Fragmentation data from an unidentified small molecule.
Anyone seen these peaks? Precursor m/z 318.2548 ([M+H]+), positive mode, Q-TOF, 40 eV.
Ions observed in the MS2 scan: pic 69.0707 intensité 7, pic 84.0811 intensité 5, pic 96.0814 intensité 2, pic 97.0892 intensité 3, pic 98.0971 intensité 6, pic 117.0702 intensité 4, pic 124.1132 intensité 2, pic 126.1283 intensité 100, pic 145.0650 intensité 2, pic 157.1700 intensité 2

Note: [M+H]+ assumed; M = 318.2548 - 1.0073 = 317.2475 Da.
Exam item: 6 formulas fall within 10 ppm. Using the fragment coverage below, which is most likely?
C16H32FN3O2 -1.0 ppm, 96%
C19H31N3O +2.6 ppm, 100%
C12H28FN9 +7.4 ppm, 97%
Of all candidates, C19H31N3O explains the product ions best (+2.6 ppm, RDBE 6).
Subformula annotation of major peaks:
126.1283 C8H16N+, loss of C11H16N2O
117.0702 C9H9+, loss of C10H23N3O
98.0971 C6H12N+, loss of C13H20N2O
97.0892 C6H11N+, loss of C13H21N2O
84.0811 C5H10N+, loss of C14H22N2O; tetrahydropyridinium (piperidine type)
69.0707 C5H9+, loss of C14H23N3O
Product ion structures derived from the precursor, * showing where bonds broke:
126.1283 *C1CCN(CC)CC1C
117.0702 *CCC(*)c1ccccc1
97.0892 *C1CCN(*)CC1C
We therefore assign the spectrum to C1CC(N(C)C(=O)CCC(N)c2ccccc2)C(C)CN1CC, a compound of formula C19H31N3O.
